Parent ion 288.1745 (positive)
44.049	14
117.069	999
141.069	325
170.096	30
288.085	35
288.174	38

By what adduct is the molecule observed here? [M+H]+
So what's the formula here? C21H21N
Elucidated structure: CN(CC=Cc1ccccc1)Cc1cccc2ccccc12
Identify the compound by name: Naftifine
MS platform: Orbitrap ID-X
Collision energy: NCE 20
